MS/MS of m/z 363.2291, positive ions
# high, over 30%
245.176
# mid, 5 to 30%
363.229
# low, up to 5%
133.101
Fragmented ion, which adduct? [M+H]+. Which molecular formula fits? C21H26N6. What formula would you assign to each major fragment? 245.176 C14H21N4+. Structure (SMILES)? c1ccc2c(c1)ncn2CC1CCCN1c1cc(N2CCCCC2)ncn1. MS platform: Orbitrap ID-X. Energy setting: NCE 20%.
